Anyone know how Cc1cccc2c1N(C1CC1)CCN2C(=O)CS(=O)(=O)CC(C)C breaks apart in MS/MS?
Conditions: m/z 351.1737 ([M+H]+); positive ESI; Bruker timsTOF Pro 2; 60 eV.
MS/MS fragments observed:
131.069=25,
132.074=26,
144.080=26 [C10H10N+],
145.078=45 [C9H9N2+],
146.085=29 [C9H10N2+],
147.092=50 [C9H11N2+],
158.088=21,
159.092=67 [C10H11N2+],
171.092=21 [C11H11N2+],
173.108=100 [C11H13N2+],
174.091=27 [C11H12NO+],
187.123=44 [C12H15N2+]
CCS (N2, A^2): 178.9
